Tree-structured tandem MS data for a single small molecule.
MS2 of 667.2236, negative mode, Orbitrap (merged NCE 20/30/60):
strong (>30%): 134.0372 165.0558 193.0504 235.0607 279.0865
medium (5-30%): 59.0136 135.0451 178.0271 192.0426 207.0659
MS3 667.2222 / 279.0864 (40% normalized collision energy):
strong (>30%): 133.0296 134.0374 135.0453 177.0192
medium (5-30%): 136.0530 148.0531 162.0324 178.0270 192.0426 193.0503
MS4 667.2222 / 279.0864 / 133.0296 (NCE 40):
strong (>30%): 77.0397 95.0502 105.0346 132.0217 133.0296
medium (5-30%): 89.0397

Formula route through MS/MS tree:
C31H39O16-, minus C17H24O10 gives C14H15O6-, minus C6H10O4 gives C8H5O2-
1. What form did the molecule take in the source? [M-H]-
2. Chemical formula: C31H40O16
3. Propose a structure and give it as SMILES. COc1ccc(C=CC(=O)OC2C(C)OC(OC3C=C(CO)C4C(OC5OC(CO)C(O)C(O)C5O)OC=CC34)C(O)C2O)cc1O
4. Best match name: Scropheanoside I
